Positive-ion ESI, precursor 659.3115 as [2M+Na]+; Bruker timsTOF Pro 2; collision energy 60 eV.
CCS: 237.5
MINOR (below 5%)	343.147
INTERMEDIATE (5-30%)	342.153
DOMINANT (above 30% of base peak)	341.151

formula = C14H26N2O4S
